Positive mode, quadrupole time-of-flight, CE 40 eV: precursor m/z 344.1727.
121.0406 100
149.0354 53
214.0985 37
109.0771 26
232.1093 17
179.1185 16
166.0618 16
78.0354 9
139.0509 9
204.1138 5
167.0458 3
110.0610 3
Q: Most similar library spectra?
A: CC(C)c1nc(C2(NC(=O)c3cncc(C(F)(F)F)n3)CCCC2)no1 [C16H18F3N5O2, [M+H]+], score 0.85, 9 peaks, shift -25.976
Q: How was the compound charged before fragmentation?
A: [M+H]+
Q: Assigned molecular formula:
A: C17H21N5O3
Q: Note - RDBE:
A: 10
Q: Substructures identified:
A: amide, pyridine
Q: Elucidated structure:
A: N(C(=O)c1ccc(C(N)=O)cn1)C1(c2noc(C(C)C)n2)CCCC1
